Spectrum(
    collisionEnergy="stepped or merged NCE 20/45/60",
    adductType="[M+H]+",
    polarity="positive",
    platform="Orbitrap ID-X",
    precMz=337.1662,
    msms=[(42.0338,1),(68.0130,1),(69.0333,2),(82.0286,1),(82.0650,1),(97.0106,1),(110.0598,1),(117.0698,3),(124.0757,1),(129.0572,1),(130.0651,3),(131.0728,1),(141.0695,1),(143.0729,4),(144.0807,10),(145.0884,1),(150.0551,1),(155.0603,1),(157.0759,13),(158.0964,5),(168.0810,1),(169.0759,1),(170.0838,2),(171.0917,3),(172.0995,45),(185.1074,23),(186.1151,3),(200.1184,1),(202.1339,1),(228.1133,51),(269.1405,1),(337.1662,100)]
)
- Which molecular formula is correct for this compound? C19H20N4O2
- Enter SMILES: Cn1nccc1-c1ccc(CCNC(=O)c2cc(C3CC3)on2)cc1
